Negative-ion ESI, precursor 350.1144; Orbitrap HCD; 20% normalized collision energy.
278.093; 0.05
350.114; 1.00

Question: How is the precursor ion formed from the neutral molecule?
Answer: [M-H]-
Question: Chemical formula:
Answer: C19H17N3O4
Question: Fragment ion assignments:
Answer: 278.093 C16H12N3O2-
Question: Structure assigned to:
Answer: ETHYL 4-{[(2H-1,3-BENZODIOXOL-5-YL)METHYL]AMINO}QUINAZOLINE-2-CARBOXYLATE
Question: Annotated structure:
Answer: CCOC(=O)c1nc(NCc2ccc3c(c2)OCO3)c2ccccc2n1
